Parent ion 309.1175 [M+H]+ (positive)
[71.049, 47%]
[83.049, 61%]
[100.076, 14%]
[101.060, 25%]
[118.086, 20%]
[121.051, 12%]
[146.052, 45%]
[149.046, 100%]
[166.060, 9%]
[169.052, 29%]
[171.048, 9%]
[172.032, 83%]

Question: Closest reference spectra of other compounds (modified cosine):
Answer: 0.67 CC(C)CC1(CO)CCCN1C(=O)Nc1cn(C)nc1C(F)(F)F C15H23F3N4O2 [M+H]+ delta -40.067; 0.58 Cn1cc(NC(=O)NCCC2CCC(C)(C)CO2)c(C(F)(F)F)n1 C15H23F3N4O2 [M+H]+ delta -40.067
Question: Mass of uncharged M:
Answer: 308.1096
Question: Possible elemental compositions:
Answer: C11H15F3N4O3 (+1.9 ppm), C17H16N4S (+2.1 ppm), C16H21ClN2S (-3.8 ppm); 45 CHNOPSFCl formulas within 10 ppm
Question: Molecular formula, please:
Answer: C11H15F3N4O3
Question: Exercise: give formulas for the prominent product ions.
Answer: 172.032 C6H4F2N3O+, 169.052 C6H6FN4O+, 146.052 C5H6F2N3+, 118.086 C5H12NO2+, 101.060 C5H9O2+, 100.076 C5H10NO+, 83.049 C5H7O+, 71.049 C4H7O+
Question: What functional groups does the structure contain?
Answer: alcohol; urea; pyrazole; trifluoromethyl
Question: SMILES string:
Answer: Cn1cc(NC(=O)NC2(CO)CCOC2)c(C(F)(F)F)n1
Question: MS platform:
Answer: Bruker timsTOF Pro 2
Question: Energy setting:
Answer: 40 eV
Question: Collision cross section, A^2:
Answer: 160.2
